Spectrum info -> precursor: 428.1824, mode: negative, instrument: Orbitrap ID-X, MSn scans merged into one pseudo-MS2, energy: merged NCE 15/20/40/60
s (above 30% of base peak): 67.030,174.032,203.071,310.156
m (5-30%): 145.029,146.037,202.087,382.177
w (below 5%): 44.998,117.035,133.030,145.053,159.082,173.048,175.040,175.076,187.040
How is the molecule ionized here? [M+HCOO]-
Which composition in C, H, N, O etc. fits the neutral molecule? C21H25N3O4
Best-matching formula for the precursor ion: C22H26N3O6-
Note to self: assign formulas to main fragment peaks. 310.156 C18H20N3O2-; 203.071 C12H11O3-; 174.032 C10H6O3-; 146.037 C9H6O2-; 67.030 C3H3N2-
Proposed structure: C(C)(Oc1ccc2c(CCC)cc(=O)oc2c1)C(=O)NCCCn1ccnc1
